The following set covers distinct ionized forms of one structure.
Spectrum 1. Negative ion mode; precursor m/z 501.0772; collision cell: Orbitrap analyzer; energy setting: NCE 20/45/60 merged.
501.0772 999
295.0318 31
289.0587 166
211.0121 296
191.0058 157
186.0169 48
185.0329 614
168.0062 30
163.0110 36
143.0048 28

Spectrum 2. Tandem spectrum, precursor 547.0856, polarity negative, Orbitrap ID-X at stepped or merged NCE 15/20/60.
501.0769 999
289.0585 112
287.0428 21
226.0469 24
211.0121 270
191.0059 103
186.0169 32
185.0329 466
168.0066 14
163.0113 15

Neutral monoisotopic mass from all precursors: 502.0845 from 501.0772 as [M-H]-, 502.0874 from 547.0856 as [M+HCOO]-.
1. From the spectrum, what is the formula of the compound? C24H12F6N4O2
2. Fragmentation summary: from the [M+HCOO]- precursor, 501.0769 C24H11F6N4O2-; 211.0121 C9H2F3N2O-; 191.0059 C9HF2N2O-; 186.0169 C8H3F3NO-; 185.0329 C8H4F3N2-
3. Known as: DJ-V-159
4. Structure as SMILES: N#Cc1ccc(NC(=O)c2cccc(C(=O)Nc3ccc(C#N)c(C(F)(F)F)c3)c2)cc1C(F)(F)F
